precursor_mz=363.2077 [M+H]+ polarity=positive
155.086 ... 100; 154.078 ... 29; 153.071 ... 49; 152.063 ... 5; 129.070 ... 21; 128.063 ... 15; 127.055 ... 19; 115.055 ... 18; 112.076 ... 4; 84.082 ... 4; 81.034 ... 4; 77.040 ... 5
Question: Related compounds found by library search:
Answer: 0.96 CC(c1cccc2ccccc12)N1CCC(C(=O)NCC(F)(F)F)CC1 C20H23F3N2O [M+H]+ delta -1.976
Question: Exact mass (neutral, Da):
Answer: 362.1994
Question: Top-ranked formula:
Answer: C23H26N2O2
Question: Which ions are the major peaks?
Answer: 155.086 C12H11+, 154.078 C12H10+, 153.071 C12H9+, 129.070 C10H9+, 127.055 C10H7+
Question: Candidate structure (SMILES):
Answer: CC(c1cccc2ccccc12)N1CCC(C(=O)NCc2ccco2)CC1
Question: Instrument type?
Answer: Bruker timsTOF Pro 2
Question: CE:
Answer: 60 eV
Question: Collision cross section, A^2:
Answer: 190.2
